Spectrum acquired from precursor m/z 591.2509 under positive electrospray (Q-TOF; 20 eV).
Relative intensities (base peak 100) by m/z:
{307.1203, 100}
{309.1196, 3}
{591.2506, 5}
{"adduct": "[2M+Na]+", "formula": "C12H20N4O2S", "precursor_ion": "C24H40N8NaO4S2+"}
